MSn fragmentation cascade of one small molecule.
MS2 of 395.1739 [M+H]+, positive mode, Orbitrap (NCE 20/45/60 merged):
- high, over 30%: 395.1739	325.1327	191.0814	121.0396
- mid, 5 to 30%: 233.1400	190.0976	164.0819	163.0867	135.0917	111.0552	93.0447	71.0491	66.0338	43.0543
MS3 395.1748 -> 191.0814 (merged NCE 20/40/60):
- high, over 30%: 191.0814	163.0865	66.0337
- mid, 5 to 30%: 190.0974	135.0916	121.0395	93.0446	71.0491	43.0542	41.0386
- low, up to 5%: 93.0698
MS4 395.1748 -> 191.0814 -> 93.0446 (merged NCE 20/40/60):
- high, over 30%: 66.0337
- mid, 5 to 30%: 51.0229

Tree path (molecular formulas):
C18H27N4O4S+ -(C8H16N2O2S)-> C10H11N2O2+ -(C5H6O2)-> C5H5N2+
formula	C18H26N4O4S
smiles	CC(C)C(=O)Nc1cc(C(=O)N2CCN(C3CCS(=O)(=O)C3)CC2)ccn1
